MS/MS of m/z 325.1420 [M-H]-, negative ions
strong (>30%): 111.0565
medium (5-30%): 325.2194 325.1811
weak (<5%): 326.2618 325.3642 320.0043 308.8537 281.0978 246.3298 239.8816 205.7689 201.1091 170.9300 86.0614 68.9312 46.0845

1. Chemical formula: C16H18N6O2
2. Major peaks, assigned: 111.0565 C5H7N2O-
3. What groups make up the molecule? urea; benzene ring; pyrazole
4. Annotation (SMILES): CCCc1nc(C(NC(=O)Nc2cn[nH]c2)c2ccccc2)no1
5. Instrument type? Bruker timsTOF Pro 2
6. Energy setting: 20 eV
7. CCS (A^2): 194.3
